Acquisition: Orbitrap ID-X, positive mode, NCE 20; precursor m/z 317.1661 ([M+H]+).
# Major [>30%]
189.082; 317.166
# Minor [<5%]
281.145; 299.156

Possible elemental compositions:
C9H23F2N6O2P (0.0 ppm), C18H21FN2O2 (+0.4 ppm), C19H25O2P (-1.2 ppm), C21H20N2O (+4.0 ppm); 17 CHNOPSFCl formulas within 5 ppm
Deduce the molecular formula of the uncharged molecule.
C18H21FN2O2
From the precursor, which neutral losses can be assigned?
H2O (water) to 299.156
Which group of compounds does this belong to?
Isoindoles and derivatives / Isoindoles
Propose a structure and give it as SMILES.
OC1CCC(C(O)CC2c3c(F)cccc3-c3cncn32)CC1
